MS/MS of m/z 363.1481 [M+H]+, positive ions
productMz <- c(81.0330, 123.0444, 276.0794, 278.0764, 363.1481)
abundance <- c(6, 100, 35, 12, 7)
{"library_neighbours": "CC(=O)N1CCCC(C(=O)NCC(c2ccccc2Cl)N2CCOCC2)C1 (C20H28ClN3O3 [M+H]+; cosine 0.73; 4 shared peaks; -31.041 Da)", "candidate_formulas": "C19H23ClN2O3 (+3.0 ppm), C23H23O2P (-7.6 ppm), C11H20FN8O3P (+7.8 ppm); 97 CHNOPSFCl formulas within 10 ppm", "formula": "C19H23ClN2O3", "fragments": "276.0794 C15H15ClNO2+, 123.0444 C7H7O2+, 81.0330 C5H5O+", "groups": "amide, tertiary amine, benzene ring, morpholine, furan, aryl chloride", "smiles": "c1(C)cc(C(=O)NCC(c2ccccc2Cl)N2CCOCC2)c(C)o1", "instrument": "Bruker timsTOF Pro 2", "collision_energy": "stepped 20/40/60 eV", "ccs": "185.8"}
